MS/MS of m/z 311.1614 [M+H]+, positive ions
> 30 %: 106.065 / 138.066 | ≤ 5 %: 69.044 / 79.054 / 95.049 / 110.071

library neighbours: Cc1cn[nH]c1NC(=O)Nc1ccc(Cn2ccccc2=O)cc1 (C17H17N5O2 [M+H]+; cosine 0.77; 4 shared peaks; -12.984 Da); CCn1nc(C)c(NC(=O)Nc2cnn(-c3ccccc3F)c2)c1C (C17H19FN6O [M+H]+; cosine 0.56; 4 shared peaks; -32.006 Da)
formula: C16H18N6O
fragments: 138.066 C6H8N3O+, 110.071 C5H8N3+, 106.065 C7H8N+, 79.054 C6H7+
smiles: c1cncn1Cc1ccc(NC(=O)Nc2cc(C)n(C)n2)cc1
instrument: Orbitrap ID-X
collision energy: 60% (normalized)
